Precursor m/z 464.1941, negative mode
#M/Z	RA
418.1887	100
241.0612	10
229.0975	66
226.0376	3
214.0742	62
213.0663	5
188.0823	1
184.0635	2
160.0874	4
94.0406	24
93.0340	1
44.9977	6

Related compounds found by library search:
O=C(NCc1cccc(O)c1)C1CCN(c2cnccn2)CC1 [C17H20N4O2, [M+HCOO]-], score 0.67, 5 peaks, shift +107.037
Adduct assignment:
[M+HCOO]-
How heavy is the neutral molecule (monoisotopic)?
419.1957
Formula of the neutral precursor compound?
C23H25N5O3
Report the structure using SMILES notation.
COc1cc(OC)cc(-c2cccc(NC(=O)C3CCN(c4cnccn4)CC3)n2)c1
Which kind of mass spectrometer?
Orbitrap ID-X
Which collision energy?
merged NCE 15/20/60
